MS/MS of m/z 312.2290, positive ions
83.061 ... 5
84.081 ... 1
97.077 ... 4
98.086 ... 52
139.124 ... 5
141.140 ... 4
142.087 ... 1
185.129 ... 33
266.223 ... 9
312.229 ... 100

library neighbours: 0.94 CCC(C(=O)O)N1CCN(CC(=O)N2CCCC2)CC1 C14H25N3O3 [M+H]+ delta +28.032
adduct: [M+H]+
candidate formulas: C9H29N9OS (+0.5 ppm), C13H30FN3O4 (-1.0 ppm), C16H29N3O3 (+2.7 ppm), C10H30N7O2P (+6.0 ppm), C11H27F2N7O (-9.0 ppm); 11 CHNOPSFCl formulas within 10 ppm
formula: C16H29N3O3
precursor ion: C16H30N3O3+
smiles: CCC(C(=O)O)N1CCN(CC(=O)N2CCCCCC2)CC1
instrument: Bruker timsTOF Pro 2
collision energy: stepped 20/40/60 eV
ccs: 180.3
